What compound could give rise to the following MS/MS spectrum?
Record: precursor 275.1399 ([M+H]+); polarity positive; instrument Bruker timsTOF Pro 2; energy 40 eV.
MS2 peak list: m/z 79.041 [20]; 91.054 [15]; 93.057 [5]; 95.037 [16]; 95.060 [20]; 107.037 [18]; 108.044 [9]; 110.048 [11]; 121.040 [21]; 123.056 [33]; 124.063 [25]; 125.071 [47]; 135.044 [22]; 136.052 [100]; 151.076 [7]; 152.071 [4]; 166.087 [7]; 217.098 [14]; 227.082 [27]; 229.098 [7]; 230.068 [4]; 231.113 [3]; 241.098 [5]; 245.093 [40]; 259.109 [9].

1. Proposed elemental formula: C15H18N2O3
2. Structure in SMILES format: COc1ccncc1NCc1cccc(OC)c1OC
